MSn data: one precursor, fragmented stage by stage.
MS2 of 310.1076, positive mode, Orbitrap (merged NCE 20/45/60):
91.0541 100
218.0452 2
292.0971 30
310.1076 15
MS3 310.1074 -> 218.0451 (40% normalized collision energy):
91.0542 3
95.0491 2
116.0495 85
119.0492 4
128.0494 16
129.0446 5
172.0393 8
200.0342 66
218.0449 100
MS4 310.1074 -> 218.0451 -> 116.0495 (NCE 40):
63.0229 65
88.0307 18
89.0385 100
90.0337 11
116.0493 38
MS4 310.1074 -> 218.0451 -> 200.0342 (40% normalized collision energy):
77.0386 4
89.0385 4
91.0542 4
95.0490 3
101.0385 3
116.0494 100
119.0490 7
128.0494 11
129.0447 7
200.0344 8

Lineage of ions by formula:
C18H16NO4+ -(C7H8)-> C11H8NO4+ -(H2O)-> C11H6NO3+
Precursor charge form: [M+H]+. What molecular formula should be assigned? C18H15NO4. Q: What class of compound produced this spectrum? Coumarins and derivatives. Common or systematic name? 7ACC2. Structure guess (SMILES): CN(Cc1ccccc1)c1ccc2cc(C(=O)O)c(=O)oc2c1.
